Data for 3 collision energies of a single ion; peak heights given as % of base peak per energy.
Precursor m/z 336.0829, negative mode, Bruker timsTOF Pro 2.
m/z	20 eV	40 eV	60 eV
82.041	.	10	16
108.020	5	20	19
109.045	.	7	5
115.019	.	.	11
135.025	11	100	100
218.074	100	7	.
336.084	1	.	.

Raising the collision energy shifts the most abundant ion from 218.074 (C11H9FN3O-) to 135.025 (C8H4FO-).
Ion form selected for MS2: [M-H]-
State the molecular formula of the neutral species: C15H16FN3O3S
Give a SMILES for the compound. O=C(Cc1cccc(F)c1)Nc1ccnn1C1CCS(=O)(=O)C1
